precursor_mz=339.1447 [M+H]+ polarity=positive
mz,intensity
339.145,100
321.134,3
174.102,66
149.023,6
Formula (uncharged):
C18H18N4O3
What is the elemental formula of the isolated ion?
C18H19N4O3+
Identify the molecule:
N-(2-{3-ETHYL-3H-IMIDAZO[4,5-B]PYRIDIN-2-YL}ETHYL)-2H-1,3-BENZODIOXOLE-5-CARBOXAMIDE
Annotation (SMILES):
CCn1c(CCNC(=O)c2ccc3c(c2)OCO3)nc2cccnc21
Instrument:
Orbitrap ID-X
Which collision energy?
NCE 20
